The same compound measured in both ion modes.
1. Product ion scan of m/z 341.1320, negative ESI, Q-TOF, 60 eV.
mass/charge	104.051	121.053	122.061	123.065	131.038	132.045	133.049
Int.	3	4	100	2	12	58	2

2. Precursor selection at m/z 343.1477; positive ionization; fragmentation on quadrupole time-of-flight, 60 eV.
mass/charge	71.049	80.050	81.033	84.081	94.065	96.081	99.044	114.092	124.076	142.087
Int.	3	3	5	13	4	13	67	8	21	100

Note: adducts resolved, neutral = 342.1393 from 341.1320 as [M-H]-, 342.1404 from 343.1477 as [M+H]+.
Which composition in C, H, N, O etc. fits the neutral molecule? C16H20F2N2O4
Main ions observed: from the [M+H]+ precursor, 142.087 C7H12NO2+, 124.076 C7H10NO+, 99.044 C5H7O2+, 96.081 C6H10N+, 84.081 C5H10N+
Candidate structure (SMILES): c1(OC(F)F)ccc(C)cc1NC(=O)CN1CCCC(C(=O)O)C1
